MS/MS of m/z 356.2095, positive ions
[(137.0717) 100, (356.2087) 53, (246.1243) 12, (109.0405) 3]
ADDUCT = [M+H]+
FORMULA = C19H25N5O2
FRAGMENTS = 246.1243 C13H16N3O2+, 137.0717 C7H9N2O+
SMILES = CCn1ncc(C(=O)N2CC3CCCC3(c3nnc(C4CC4)o3)C2)c1C
INSTRUMENT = Bruker timsTOF Pro 2
COLLISION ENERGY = 20 eV
CCS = 188.4
